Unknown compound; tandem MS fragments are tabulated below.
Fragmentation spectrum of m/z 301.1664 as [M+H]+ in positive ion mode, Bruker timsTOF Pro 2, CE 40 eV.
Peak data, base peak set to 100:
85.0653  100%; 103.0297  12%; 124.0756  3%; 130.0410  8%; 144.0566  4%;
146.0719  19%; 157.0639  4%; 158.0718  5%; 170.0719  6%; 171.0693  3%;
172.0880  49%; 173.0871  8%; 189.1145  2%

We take [M+H]+, so the intact neutral weighs 301.1664 - 1.0073 = 300.1591 Da.
Formula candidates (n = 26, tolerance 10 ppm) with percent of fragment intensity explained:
C16H20N4O2 +1.7 ppm, 96%
C13H21FN4O3 -2.1 ppm, 92%
C14H25N2O3P -3.9 ppm, 89%
C9H17FN10O +6.8 ppm, 94%
Fragment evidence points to C16H20N4O2; deviation +1.7 ppm, 9 rings plus double bonds.
Can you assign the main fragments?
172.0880 C10H10N3+, loss of C6H11NO2
170.0719 C10H8N3+, loss of C6H13NO2
158.0718 C9H8N3+, loss of C7H13NO2
146.0719 C8H8N3+, loss of C8H13NO2
130.0410 C7H4N3+, loss of C9H17NO2
103.0297 C6H3N2+, loss of C10H18N2O2
85.0653 C5H9O+, loss of C11H12N4O
Cleavage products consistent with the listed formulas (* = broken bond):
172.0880 *CCN(CC*)c1cccc(C#N)n1
170.0719 *CCN(CC*)c1cccc(C#N)n1
103.0297 *c1cccc(C#N)n1
85.0653 *C1(OC)CCC1
Assigned: 6-[4-(1-methoxycyclobutanecarbonyl)piperazin-1-yl]pyridine-2-carbonitrile / C16H20N4O2 / COC1(C(=O)N2CCN(c3cccc(C#N)n3)CC2)CCC1
